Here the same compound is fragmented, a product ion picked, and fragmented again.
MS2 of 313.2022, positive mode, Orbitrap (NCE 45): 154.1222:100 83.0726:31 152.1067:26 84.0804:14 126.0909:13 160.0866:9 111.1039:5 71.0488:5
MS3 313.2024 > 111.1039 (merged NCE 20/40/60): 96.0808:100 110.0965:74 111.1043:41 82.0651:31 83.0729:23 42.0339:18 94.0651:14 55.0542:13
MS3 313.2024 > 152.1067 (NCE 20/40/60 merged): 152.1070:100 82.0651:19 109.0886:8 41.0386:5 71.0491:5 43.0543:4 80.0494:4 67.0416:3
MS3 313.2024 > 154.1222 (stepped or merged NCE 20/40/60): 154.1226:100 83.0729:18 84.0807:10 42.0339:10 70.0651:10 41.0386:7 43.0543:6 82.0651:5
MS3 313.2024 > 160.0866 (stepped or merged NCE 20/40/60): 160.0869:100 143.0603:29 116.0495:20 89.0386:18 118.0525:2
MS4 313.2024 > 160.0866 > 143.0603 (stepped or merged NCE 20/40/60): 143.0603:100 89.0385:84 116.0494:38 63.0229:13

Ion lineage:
C18H25N4O+ -(C11H12N3O)-> C7H13N+
C18H25N4O+ -(C9H11N3)-> C9H14NO+
C18H25N4O+ -(C9H9N3)-> C9H16NO+
C18H25N4O+ -(C9H15NO)-> C9H10N3+ -(H3N)-> C9H7N2+
1. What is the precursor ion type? [M+H]+
2. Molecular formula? C18H24N4O
3. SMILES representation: Cc1ccc2ncnc(NC3CCN(C4CCOC4)CC3)c2c1
4. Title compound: 6-methyl-N-[1-(oxolan-3-yl)piperidin-4-yl]quinazolin-4-amine
